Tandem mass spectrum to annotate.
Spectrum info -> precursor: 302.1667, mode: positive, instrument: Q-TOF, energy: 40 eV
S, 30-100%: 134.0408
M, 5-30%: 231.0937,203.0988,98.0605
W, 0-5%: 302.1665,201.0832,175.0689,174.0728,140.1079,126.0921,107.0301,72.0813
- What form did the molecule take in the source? [M+H]+
- What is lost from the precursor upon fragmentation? C4H9N (pyrrolidine) to 231.0937
- Which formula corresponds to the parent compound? C17H20FN3O
- Give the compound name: 5-fluoro-2-{[3-(pyrrolidine-1-carbonyl)pyrrolidin-1-yl]methyl}benzonitrile
- Structure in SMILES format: N#Cc1cc(F)ccc1CN1CCC(C(=O)N2CCCC2)C1
